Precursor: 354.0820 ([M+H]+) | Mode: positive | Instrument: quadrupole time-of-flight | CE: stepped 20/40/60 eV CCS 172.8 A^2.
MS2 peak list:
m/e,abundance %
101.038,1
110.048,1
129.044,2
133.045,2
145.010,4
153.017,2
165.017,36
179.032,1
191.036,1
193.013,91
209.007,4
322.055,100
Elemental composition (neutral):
C16H16FNO5S
Which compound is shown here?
4-[4-fluoro-3-(methoxymethyl)-1-benzothiophene-2-carbonyl]morpholine-3-carboxylic acid
Annotated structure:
COCc1c(C(=O)N2CCOCC2C(=O)O)sc2cccc(F)c12
